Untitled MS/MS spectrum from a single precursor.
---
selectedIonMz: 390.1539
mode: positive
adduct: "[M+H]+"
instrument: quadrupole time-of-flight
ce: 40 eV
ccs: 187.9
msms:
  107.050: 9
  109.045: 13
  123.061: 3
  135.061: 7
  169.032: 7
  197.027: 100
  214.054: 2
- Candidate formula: C21H24FNO3S
- What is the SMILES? Cc1ccc(S(C)(=O)=O)cc1C(=O)N1CCCC1(C)Cc1ccccc1F
